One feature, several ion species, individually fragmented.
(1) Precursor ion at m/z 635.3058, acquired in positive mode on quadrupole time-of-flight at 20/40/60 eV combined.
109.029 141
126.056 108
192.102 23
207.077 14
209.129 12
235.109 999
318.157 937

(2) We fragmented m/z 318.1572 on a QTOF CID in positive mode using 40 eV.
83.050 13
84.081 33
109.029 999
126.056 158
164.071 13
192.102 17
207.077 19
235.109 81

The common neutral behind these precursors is 317.1493 from 635.3058 as [2M+H]+; 317.1499 from 318.1572 as [M+H]+.
FORMULA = C15H19N5O3
FRAGMENTS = from the [M+H]+ precursor, 235.109 C12H15N2O3+, 126.056 C6H8NO2+, 109.029 C6H5O2+, 84.081 C5H10N+
SMILES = Cc1ccc(C(=O)NC2CCN(C(=O)Nc3cn[nH]c3)CC2)o1
NAME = 4-(5-methylfuran-2-amido)-N-(1H-pyrazol-4-yl)piperidine-1-carboxamide
